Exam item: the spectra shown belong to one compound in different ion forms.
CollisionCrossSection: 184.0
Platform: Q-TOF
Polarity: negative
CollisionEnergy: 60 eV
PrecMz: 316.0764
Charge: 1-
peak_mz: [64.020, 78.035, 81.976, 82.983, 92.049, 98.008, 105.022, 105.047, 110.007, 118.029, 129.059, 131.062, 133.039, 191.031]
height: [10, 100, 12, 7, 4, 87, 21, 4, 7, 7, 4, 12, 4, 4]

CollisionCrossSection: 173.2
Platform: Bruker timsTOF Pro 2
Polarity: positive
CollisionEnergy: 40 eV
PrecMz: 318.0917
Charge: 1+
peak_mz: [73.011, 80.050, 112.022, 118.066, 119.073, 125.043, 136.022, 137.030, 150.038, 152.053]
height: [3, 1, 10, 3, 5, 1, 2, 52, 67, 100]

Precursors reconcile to 317.0837 from 316.0764 as [M-H]-, 317.0844 from 318.0917 as [M+H]+.
Give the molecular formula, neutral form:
C15H15N3O3S
Exercise: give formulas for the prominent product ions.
from the [M-H]- precursor, 110.007 C5H4NS-; 105.022 C6H3NO-; 98.008 C4H4NS-; 81.976 C3NS-; 78.035 C5H4N-
Compound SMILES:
Cc1cnc(C(NC(=O)c2cccc(C(=O)O)n2)C2CC2)s1
